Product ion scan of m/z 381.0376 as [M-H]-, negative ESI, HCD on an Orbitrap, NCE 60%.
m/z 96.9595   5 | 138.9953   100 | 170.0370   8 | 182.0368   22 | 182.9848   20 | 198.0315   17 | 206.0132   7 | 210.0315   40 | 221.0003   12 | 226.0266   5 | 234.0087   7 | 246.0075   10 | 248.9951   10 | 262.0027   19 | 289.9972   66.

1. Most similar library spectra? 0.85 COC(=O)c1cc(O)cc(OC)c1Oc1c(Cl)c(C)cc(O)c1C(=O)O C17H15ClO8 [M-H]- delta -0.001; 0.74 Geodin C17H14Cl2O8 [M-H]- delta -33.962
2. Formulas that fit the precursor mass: C17H14ClF2N2O2P (-0.2 ppm), C11H8ClFN10O3 (-1.2 ppm), C17H15ClO8 (-1.8 ppm), C18H10N2O8 (+3.0 ppm); 106 CHNOPSFCl formulas within 5 ppm
3. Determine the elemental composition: C17H15ClO8
4. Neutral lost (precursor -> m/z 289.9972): C3H7O3
5. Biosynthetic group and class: Polyketides > Diphenyl ethers (DPEs)
6. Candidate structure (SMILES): COC(=O)c1cc(O)cc(OC)c1Oc1cc(C)c(Cl)c(O)c1C(=O)O
7. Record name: Isodihydromaldoxin
8. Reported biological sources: Aspergillus flavipes
